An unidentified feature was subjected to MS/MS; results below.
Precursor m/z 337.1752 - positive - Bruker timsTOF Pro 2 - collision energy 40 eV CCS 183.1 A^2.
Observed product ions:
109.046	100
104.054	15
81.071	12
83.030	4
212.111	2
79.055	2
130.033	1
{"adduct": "[M+H]+", "formula": "C18H25FN2OS", "groups": "amide; secondary amine; thioether; benzene ring; aryl fluoride", "smiles": "O=C(C1CCC(NCc2ccc(F)cc2)CC1)N1CCSCC1"}
